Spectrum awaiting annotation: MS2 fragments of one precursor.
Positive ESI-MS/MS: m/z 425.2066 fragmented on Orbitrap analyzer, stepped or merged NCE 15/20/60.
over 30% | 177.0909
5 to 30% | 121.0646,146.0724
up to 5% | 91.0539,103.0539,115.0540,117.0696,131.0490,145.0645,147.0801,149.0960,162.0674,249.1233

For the [M+H]+ case the neutral comes to 425.2066 - 1.0073 = 424.1993 Da.
Entry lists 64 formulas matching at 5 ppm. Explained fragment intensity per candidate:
C19H29ClN6O3 +0.8 ppm, 100%
C24H28N2O5 -1.2 ppm, 100%
C18H29N6O4P +1.3 ppm, 100%
C17H25FN8O4 +2.5 ppm, 100%
Result: C24H28N2O5 (-1.2 ppm, RDBE 12). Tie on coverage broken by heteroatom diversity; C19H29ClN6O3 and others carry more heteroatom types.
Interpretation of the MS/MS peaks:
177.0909 C11H13O2+, loss of C13H16N2O3
146.0724 C10H10O+, loss of C14H19N2O4
121.0646 C8H9O+, loss of C16H20N2O4; methoxybenzyl
117.0696 C9H9+, loss of C15H20N2O5
Verdict: COCCn1ccc2c(OCC(=O)NC3CCc4cc(OC)c(OC)cc43)cccc21 (formula C24H28N2O5).
